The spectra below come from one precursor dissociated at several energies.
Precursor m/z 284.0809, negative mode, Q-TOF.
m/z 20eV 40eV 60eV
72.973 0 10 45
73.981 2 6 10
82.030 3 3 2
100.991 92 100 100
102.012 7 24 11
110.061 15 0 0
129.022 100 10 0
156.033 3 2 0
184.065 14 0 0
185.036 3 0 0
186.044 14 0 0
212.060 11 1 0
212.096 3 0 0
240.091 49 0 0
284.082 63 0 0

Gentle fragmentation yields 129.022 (C5H6ClN2-) as the main ion, while stronger fragmentation makes 100.991 (C3H2ClN2-) the main ion.
Adduct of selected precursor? [M-H]-. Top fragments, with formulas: 240.091 C11H15ClN3O-, 212.060 C9H11ClN3O-, 186.044 C7H9ClN3O-, 184.065 C8H11ClN3-, 129.022 C5H6ClN2-, 110.061 C6H8NO-, 100.991 C3H2ClN2-. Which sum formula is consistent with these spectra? C12H16ClN3O3. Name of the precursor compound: 2-[1-(4-chloro-1-ethyl-1H-pyrazol-5-yl)-N-cyclobutylformamido]acetic acid. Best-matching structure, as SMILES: CCn1ncc(Cl)c1C(=O)N(CC(=O)O)C1CCC1.
